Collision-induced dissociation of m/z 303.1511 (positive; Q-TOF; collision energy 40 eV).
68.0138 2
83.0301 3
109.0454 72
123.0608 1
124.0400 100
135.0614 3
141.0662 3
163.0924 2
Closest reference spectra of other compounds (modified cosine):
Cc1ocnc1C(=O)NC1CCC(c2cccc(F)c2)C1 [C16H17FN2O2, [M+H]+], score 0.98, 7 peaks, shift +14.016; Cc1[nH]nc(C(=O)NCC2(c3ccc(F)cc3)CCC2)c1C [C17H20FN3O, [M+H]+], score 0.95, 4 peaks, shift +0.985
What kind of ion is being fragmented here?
[M+H]+
Formula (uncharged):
C17H19FN2O2
Structure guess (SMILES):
CCc1ocnc1C(=O)NC1(Cc2cccc(F)c2)CCC1
